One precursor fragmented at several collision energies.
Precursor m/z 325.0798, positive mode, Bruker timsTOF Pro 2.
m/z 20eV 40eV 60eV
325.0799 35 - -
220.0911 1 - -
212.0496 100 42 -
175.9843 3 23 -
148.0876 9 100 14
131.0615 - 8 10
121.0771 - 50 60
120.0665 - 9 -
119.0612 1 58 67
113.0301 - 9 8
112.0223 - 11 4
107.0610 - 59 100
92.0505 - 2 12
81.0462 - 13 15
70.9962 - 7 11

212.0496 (C8H10N3O2S+) dominates at low energy and 107.0610 (C6H7N2+) at high energy.
{"adduct": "[M+H]+", "fragments": "212.0496 C8H10N3O2S+, 175.9843 C5H6NO2S2+, 148.0876 C8H10N3+, 121.0771 C7H9N2+, 119.0612 C7H7N2+, 112.0223 C5H6NS+, 107.0610 C6H7N2+, 92.0505 C6H6N+", "formula": "C13H16N4O2S2", "smiles": "n1cccnc1C1CCN(S(=O)(=O)c2sc(C)nc2C)C1"}
